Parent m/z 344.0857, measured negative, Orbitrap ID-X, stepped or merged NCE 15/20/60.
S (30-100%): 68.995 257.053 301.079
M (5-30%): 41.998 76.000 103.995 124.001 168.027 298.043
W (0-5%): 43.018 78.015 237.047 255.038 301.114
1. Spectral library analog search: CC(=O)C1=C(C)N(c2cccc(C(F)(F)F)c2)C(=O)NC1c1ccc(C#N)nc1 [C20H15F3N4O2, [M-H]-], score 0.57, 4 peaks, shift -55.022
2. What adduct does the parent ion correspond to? [M-H]-
3. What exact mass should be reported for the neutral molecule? 345.0936
4. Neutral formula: C14H14F3N3O4
5. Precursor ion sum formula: C14H13F3N3O4-
6. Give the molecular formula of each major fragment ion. 301.079 C13H12F3N2O3-; 298.043 C12H7F3N3O3-; 124.001 C3HF3NO-; 103.995 C3F2NO-; 78.015 C2H2F2N-; 76.000 C2F2N-; 68.995 CF3-; 41.998 CNO-
7. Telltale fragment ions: 41.998 = cyanate
8. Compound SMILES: C1(NC(=O)OCC)(C(F)(F)F)NC(=O)N(c2ccc(C)cc2)C1=O
